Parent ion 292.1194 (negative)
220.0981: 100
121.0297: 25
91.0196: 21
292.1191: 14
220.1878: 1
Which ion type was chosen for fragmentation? [M-H]-
neutral_monoisotopic_mass: 293.1263
Which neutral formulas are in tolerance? C15H19NO5 (+1.2 ppm), C8H16F5N5O (-2.8 ppm), C10H20ClF4N3 (-5.2 ppm), C10H19F4NO4 (+5.6 ppm); 22 CHNOPSFCl formulas within 10 ppm
Molecular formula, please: C15H19NO5
Key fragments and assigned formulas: 220.0981 C12H14NO3-, 121.0297 C7H5O2-, 91.0196 C6H3O-
Index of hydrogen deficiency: 7
Top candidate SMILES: CC(C)CN(CCC(=O)O)C(=O)c1cccc2c1OCO2
Which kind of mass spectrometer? Bruker timsTOF Pro 2
CE: 20 eV
CCS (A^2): 171.0
